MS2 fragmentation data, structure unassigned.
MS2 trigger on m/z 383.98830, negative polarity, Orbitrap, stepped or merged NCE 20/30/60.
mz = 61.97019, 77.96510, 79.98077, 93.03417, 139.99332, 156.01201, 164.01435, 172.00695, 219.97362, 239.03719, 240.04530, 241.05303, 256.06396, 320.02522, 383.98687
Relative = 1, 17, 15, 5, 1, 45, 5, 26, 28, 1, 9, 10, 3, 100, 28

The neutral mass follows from [M-H]- as 383.98830 + 1.0073 = 384.9956 Da.
Of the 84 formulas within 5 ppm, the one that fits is C14H12ClN3O4S2 (-0.5 ppm, RDBE 10).
Breaking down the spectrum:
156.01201 C6H6NO2S-, loss of C8H5ClN2O2S
79.98077 H2NO2S-, loss of C14H9ClN2O2S
77.96510 NO2S-, loss of C14H11ClN2O2S
Assign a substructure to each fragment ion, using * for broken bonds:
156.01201 *c1ccc(S(N)(=O)=O)cc1
79.98077 *S(N)(=O)=O
77.96510 *S(N)(=O)=O
Based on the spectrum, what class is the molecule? Benzene and substituted derivatives / Sulfanilides
Annotated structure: Indisulam (C14H12ClN3O4S2), NS(=O)(=O)c1ccc(S(=O)(=O)Nc2cccc3c(Cl)c[nH]c23)cc1
